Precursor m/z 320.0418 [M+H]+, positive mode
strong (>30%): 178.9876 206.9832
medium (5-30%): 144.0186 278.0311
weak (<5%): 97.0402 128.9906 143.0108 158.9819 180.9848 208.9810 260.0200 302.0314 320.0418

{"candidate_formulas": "C14H13Cl2F2NO (+0.9 ppm), C10H8F3N5O2S (-1.7 ppm), C8H2F5N9 (-2.5 ppm), C12H9ClF3N3O2 (+3.1 ppm), C10H11FN3O6P (-7.6 ppm); 73 CHNOPSFCl formulas within 10 ppm", "formula": "C12H9ClF3N3O2", "precursor_ion": "C12H10ClF3N3O2+", "fragments": "278.0311 C10H8ClF3N3O+; 206.9832 C8H3ClF3O+; 178.9876 C7H3ClF3+", "groups": "amide; benzene ring; trifluoromethyl; aryl chloride", "smiles": "Cc1nc(CNC(=O)c2cc(Cl)cc(C(F)(F)F)c2)no1", "name": "3-chloro-N-[(5-methyl-1,2,4-oxadiazol-3-yl)methyl]-5-(trifluoromethyl)benzamide", "instrument": "Bruker timsTOF Pro 2", "collision_energy": "20/40/60 eV combined", "ccs": "171.5"}
